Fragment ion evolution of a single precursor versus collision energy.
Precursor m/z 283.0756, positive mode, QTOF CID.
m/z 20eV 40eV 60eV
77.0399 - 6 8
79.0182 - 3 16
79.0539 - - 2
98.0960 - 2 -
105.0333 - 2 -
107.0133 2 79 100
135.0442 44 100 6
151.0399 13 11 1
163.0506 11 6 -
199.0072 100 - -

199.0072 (C8H7O4S+) dominates at low energy and 107.0133 (C6H3O2+) at high energy.
Which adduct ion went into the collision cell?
[M+H]+
Which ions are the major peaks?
199.0072 C8H7O4S+; 135.0442 C8H7O2+; 107.0133 C6H3O2+; 79.0182 C5H3O+
MolecularFormula:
C12H14N2O4S
Structural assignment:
CN(CCC#N)S(=O)(=O)c1ccc2c(c1)OCCO2
